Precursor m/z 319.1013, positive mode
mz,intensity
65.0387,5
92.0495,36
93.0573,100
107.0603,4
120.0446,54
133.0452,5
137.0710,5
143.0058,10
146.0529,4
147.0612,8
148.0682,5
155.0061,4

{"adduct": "[M+H]+", "candidate_formulas": "C17H16ClFN2O (+1.6 ppm), C16H16FN2O2P (+2.1 ppm), C9H20ClFN4O3S (+3.6 ppm); 65 CHNOPSFCl formulas within 10 ppm", "formula": "C17H16ClFN2O", "fragments": "147.0612 C10H8F+, 143.0058 C7H5ClF+, 120.0446 C7H6NO+, 93.0573 C6H7N+, 92.0495 C6H6N+", "smiles": "c1(Cl)cc(F)ccc1C1(CNC(=O)Cc2cccnc2)CC1", "name": "N-{[1-(2-chloro-4-fluorophenyl)cyclopropyl]methyl}-2-(pyridin-3-yl)acetamide", "instrument": "Bruker timsTOF Pro 2", "collision_energy": "60 eV", "ccs": "169.2"}
